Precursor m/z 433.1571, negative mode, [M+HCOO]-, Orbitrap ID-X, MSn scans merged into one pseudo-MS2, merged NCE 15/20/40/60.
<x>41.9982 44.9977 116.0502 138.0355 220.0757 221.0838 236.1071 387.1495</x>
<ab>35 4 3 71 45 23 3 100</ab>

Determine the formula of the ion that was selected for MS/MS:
C25H22FN2O4-
Best-fit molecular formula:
C24H21FN2O2
SMILES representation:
COc1ccc(C(CNC(=O)c2ccc(F)cc2)c2c[nH]c3ccccc23)cc1
Record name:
4-fluoro-N-[2-(1H-indol-3-yl)-2-(4-methoxyphenyl)ethyl]benzamide
